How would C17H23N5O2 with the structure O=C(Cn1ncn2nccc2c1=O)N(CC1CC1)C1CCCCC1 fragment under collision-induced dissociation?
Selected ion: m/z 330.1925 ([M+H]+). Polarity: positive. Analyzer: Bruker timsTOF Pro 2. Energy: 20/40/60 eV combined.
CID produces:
83.0858 [2]
95.0248 [38]
100.1129 [7]
149.0467 [100]
154.1601 [7]
176.0575 [3]
177.0414 [44]
194.0674 [3]
248.1141 [16]
276.1458 [19]
330.1927 [16]
